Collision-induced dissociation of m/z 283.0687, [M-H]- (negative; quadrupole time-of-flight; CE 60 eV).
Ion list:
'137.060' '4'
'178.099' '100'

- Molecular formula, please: C11H16N4OS2
- Elucidated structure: CSc1nsc(NC(=O)N2CCC3CCCC32)n1
